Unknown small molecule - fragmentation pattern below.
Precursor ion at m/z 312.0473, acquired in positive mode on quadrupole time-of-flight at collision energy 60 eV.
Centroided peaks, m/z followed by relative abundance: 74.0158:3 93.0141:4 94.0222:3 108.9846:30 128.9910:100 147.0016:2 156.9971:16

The [M+H]+ assignment implies a neutral mass of 312.0473 - 1.0073 = 311.0400 Da.
Against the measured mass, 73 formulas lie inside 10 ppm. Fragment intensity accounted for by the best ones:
C10H7F2N7OS -0.2 ppm, 100%
C9H9ClF3N5O2 +1.1 ppm, 100%
C11H15ClFNO4S +1.9 ppm, 100%
C14H12Cl2FN3 +2.5 ppm, 100%
C13H6FN7S +3.5 ppm, 100%
Equally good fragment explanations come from C11H15ClFNO4S and C14H12Cl2FN3. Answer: C11H15ClFNO4S, with +1.9 ppm error and RDBE 4.
How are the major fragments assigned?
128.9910 C6H3ClF+, loss of C5H13NO4S
94.0222 C6H3F+, loss of C5H13ClNO4S
93.0141 C6H2F+, loss of C5H14ClNO4S
Putative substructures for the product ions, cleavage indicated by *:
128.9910 *c1cc(F)cc(Cl)c1
94.0222 *c1cc(*)cc(F)c1
93.0141 *c1cc(*)cc(F)c1
Result: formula C11H15ClFNO4S, SMILES CC(CO)(CO)CNS(=O)(=O)c1cc(F)cc(Cl)c1
